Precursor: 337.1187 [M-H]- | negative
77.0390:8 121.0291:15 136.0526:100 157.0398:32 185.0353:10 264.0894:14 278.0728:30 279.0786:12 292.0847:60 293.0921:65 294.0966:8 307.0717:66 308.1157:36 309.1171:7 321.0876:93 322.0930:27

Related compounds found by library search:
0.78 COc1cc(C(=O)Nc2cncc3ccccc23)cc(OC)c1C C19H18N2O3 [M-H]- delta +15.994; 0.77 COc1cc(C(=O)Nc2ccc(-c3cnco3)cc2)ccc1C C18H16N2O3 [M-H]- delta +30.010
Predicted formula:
C19H18N2O4
Q: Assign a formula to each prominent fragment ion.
321.0876 C18H13N2O4-, 307.0717 C17H11N2O4-, 293.0921 C17H13N2O3-, 292.0847 C17H12N2O3-, 136.0526 C8H8O2-
Double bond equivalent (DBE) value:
12
Identify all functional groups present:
amide; methoxy; benzene ring
Proposed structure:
COc1cc(C(=O)Nc2ccc(-c3cnco3)cc2)cc(OC)c1C
MS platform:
Bruker timsTOF Pro 2
Collision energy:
40 eV
Collision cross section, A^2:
212.3
